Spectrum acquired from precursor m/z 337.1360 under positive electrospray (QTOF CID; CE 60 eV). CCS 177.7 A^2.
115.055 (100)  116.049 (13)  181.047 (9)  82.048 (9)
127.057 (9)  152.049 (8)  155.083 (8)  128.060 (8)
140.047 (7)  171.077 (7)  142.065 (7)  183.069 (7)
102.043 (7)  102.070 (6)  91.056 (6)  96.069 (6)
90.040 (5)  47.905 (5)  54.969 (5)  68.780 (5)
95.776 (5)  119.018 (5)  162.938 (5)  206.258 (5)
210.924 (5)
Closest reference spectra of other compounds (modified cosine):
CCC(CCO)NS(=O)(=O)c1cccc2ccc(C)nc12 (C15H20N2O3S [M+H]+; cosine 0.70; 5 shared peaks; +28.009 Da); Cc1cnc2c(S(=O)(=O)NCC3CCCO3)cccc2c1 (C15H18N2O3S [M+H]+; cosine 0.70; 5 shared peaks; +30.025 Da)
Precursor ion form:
[M+H]+
Formulas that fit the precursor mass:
C17H18F2N2O3 (+0.5 ppm), C8H23F2N6O2PS (-6.4 ppm), C11H23ClF2N2O5 (+7.0 ppm); 63 CHNOPSFCl formulas within 10 ppm
Formula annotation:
C17H18F2N2O3
Functional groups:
amide, alcohol, benzene ring
What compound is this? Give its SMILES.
CC(O)CN(CC(F)F)C(=O)c1noc2c1CCc1ccccc1-2
